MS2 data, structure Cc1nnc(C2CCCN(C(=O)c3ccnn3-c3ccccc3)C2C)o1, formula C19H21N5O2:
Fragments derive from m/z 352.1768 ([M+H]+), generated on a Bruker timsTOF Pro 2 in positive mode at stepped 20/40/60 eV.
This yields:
89.039	4
116.050	16
130.029	3
139.087	3	C7H11N2O+
142.053	5	C9H6N2+
143.061	3	C9H7N2+
144.045	5
145.041	4	C8H5N2O+
165.103	9	C9H13N2O+
171.056	100	C10H7N2O+
208.109	5	C10H14N3O2+
352.177	58	C19H22N5O2+
